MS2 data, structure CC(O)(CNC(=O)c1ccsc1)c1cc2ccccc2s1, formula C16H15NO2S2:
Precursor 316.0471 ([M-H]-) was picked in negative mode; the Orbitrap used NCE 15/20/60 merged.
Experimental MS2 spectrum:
strong (>30%): 182.0272 133.0115
medium (5-30%): 140.0170 82.9960 70.0296 98.0246 58.9958
weak (<5%): 139.0097
